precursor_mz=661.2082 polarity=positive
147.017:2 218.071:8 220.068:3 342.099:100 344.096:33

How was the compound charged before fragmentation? [2M+Na]+
Give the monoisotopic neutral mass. 319.1088
Formula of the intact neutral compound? C16H18ClN3O2
What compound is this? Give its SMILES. c1(NC(=O)N2CCCC2Cc2ccccc2Cl)cc(C)on1
Which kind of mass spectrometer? Bruker timsTOF Pro 2
Energy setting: 40 eV
CCS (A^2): 256.7
